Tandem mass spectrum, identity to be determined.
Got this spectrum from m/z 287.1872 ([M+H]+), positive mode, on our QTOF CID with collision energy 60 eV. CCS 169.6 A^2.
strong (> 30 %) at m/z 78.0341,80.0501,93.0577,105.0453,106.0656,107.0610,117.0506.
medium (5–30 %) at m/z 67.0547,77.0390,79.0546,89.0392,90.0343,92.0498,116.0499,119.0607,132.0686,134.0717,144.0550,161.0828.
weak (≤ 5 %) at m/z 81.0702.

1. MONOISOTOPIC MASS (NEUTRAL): 286.1794
2. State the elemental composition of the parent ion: C16H23N4O+
3. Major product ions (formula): 107.0610 C6H7N2+; 106.0656 C7H8N+; 93.0577 C6H7N+
4. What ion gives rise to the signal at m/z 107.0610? C6H7N2+
5. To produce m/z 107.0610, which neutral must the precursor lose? C10H16N2O
6. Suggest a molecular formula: C16H22N4O
7. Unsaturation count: 8
8. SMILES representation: CC(CC1CCOCC1)Nc1c[nH]nc1-c1ccccn1
